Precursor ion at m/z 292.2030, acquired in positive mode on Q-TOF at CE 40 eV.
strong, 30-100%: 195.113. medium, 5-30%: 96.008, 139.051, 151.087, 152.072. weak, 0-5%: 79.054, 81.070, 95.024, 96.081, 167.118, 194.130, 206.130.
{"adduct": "[M+H]+", "neutral_mass": "291.1947", "precursor_ion": "C16H26N3O2+", "fragments": "195.113 C10H15N2O2+, 152.072 C8H10NO2+, 151.087 C8H11N2O+, 139.051 C6H7N2O2+, 96.008 C4H2NO2+, 95.024 C4H3N2O+", "formula": "C16H25N3O2", "rdbe": "6", "groups": "amide; secondary amine", "name": "5-(2-tert-butyl-1,3-oxazole-4-carbonyl)-5,8-diazaspiro[3.6]decane", "smiles": "CC(C)(C)c1nc(C(=O)N2CCNCCC23CCC3)co1"}
